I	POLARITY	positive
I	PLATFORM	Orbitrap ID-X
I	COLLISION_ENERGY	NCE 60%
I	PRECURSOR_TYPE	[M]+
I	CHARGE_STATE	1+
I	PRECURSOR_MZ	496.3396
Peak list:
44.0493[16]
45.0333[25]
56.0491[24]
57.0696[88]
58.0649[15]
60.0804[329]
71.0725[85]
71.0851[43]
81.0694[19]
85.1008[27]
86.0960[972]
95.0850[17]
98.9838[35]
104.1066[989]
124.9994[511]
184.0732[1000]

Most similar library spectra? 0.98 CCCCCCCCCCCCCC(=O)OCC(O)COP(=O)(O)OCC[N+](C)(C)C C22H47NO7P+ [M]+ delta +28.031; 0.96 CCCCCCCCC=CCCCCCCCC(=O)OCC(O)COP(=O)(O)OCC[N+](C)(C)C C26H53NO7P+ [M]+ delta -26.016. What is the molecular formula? C24H51NO7P+. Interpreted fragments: 184.0732 C5H15NO4P+; 124.9994 C2H6O4P+; 104.1066 C5H14NO+; 86.0960 C5H12N+; 60.0804 C3H10N+. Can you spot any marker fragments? 184.0732 = phosphocholine head group, 104.1066 = choline, 60.0804 = protonated trimethylamine, 57.0696 = butyl cation. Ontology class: Glycerophospholipids / Glycerophosphocholines. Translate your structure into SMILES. CCCCCCCCCCCCCCCC(=O)OCC(O)COP(=O)(O)OCC[N+](C)(C)C.
